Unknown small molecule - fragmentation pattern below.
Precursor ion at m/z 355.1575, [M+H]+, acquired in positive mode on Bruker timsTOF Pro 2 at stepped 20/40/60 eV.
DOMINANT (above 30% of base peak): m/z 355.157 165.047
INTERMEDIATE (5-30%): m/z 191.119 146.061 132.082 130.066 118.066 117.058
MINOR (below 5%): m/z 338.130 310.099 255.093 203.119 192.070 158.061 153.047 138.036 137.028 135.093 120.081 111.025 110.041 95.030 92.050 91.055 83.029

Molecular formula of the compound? C19H19FN4O2
Inferred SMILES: C1C(=O)N(CC)C(c2cccnc2)C1CNc1nc2cc(F)ccc2o1
